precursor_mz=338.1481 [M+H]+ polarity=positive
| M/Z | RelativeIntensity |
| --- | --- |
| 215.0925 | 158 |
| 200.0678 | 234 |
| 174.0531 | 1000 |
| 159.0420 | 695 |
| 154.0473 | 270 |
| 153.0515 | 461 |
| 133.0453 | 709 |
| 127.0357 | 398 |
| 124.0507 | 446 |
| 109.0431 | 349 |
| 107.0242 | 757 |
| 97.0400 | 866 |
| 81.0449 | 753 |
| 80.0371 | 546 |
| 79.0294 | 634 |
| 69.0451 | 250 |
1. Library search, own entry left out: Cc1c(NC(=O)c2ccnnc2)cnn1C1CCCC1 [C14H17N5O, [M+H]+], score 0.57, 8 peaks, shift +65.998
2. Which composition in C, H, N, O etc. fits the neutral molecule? C17H18F3N3O
3. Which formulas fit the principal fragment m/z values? 174.0531 C8H7F3N+; 159.0420 C8H6F3+; 107.0242 C5H3N2O+; 81.0449 C4H5N2+; 79.0294 C4H3N2+
4. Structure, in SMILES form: CC(C)(C)C(NC(=O)c1cncnc1)c1cccc(C(F)(F)F)c1
5. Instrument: Bruker timsTOF Pro 2
6. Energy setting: 60 eV
7. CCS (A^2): 184.7
